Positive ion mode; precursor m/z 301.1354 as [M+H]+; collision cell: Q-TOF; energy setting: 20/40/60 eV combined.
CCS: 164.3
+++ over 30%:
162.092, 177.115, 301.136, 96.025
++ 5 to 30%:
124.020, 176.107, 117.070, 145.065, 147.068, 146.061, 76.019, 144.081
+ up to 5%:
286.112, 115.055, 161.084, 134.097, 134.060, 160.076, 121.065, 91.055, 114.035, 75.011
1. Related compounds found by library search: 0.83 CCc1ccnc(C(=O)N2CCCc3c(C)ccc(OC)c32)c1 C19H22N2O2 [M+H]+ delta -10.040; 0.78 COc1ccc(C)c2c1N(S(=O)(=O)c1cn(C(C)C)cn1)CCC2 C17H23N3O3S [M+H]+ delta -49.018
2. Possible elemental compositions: C17H17FN2O2 (+2.4 ppm), C14H21ClF4 (+4.4 ppm), C9H21FN4O4S (+4.6 ppm); 35 CHNOPSFCl formulas within 10 ppm
3. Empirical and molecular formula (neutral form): C17H17FN2O2
4. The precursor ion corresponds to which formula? C17H18FN2O2+
5. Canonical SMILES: O=C(c1ccc(F)cn1)N1CCCc2c(C)ccc(OC)c21
